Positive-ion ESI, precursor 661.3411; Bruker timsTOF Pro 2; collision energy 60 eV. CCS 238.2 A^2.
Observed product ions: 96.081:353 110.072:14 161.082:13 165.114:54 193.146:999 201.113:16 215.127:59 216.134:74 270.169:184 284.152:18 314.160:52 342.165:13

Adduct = [2M+Na]+
Formula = C14H21N7O2
Precursor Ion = C28H42N14NaO4+
Fragments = 215.127 C10H16N4Na+, 193.146 C10H17N4+, 165.114 C8H13N4+, 96.081 C6H10N+
Smiles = COC(=O)c1cn(C2CCCN(Cc3ncnn3CC)C2)nn1
Name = methyl 1-{1-[(1-ethyl-1H-1,2,4-triazol-5-yl)methyl]piperidin-3-yl}-1H-1,2,3-triazole-4-carboxylate
